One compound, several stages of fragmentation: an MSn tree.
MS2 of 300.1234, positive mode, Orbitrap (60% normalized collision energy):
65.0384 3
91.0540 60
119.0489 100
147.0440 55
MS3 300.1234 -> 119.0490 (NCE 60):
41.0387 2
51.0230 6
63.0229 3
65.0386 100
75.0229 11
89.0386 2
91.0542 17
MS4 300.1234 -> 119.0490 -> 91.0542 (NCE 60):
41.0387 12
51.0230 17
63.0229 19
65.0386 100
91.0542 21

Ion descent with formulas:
C17H18NO4+ -(C9H11NO3)-> C8H7O+ -(CO)-> C7H7+
State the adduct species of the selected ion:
[M+H]+
Identify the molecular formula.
C17H17NO4
Enter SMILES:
O=C(C=Cc1ccc(O)cc1)NCC(O)c1ccc(O)cc1
Name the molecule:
N-trans-p-Coumaroyloctopamine
Q: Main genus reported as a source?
Solanum
